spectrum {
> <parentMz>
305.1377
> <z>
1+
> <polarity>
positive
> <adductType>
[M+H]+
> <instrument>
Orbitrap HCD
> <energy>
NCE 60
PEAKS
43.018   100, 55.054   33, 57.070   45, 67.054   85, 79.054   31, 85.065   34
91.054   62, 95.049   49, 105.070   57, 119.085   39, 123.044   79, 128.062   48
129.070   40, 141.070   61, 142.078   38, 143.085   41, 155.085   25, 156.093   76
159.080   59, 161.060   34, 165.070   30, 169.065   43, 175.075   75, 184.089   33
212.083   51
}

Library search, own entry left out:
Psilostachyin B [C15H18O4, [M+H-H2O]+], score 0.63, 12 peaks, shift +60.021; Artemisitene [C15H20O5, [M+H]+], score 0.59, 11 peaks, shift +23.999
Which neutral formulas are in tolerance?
C12H21ClN4O3 (+0.7 ppm), C17H20O5 (-2.1 ppm), C10H20N6O3S (-4.4 ppm), C18H24S2 (-5.0 ppm); 17 CHNOPSFCl formulas within 5 ppm
Molecular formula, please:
C17H20O5
Best-matching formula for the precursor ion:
C17H21O5+
For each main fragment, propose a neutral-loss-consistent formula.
212.083 C14H12O2+; 175.075 C11H11O2+; 159.080 C11H11O+; 123.044 C7H7O2+; 105.070 C8H9+; 91.054 C7H7+; 67.054 C5H7+; 43.018 C2H3O+
Which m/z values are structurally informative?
57.070 = butyl cation
What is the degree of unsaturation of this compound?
8
Classification:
Naphthofurans
Biosynthetic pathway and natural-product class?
Terpenoids / Sesquiterpenoids / Eremophilane sesquiterpenoids
Assigned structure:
CC(=O)OC1c2c(C)coc2C(=O)C23OC2CCC(C)C13C
Assigned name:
1,10-Epoxydecompositin
Taxa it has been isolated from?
Senecio lopezii, Kleinia grandiflora, Euryops linifolius
